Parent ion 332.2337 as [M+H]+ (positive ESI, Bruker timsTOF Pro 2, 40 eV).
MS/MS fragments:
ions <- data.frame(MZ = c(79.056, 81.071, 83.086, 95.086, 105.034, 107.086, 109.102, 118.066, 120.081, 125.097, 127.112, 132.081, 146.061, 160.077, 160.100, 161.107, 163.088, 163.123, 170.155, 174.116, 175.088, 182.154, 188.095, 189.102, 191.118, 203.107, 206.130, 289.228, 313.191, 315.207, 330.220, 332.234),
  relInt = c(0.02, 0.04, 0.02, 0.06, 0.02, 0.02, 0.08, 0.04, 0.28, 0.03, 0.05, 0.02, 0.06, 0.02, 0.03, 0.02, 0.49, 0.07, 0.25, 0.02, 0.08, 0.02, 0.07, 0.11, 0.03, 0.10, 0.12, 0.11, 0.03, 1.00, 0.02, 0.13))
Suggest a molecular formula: C19H29N3O2
Proposed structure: NC(=O)c1ccc(N2CCN(CCCC3CCOCC3)CC2)cc1
What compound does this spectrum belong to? 4-{4-[3-(oxan-4-yl)propyl]piperazin-1-yl}benzamide
